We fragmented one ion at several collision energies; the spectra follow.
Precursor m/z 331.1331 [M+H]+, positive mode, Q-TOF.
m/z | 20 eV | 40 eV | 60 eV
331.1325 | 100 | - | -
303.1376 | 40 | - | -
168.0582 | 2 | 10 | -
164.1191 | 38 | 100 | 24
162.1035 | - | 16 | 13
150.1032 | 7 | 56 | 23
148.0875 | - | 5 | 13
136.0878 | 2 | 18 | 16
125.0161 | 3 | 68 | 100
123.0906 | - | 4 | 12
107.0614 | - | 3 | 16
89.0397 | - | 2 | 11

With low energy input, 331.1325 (C17H20ClN4O+) is the prominent product ion; with high energy input, 125.0161 (C7H6Cl+) is.
Can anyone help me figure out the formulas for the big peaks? 303.1376 C16H20ClN4+, 168.0582 C9H11ClN+, 164.1191 C9H14N3+, 150.1032 C8H12N3+, 148.0875 C8H10N3+, 136.0878 C7H10N3+, 125.0161 C7H6Cl+, 89.0397 C7H5+. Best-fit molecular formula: C17H19ClN4O. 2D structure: Cc1cc(C)nc(N2CCN(Cc3cccc(Cl)c3)C(=O)C2)n1. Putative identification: 1-[(3-chlorophenyl)methyl]-4-(4,6-dimethylpyrimidin-2-yl)piperazin-2-one.
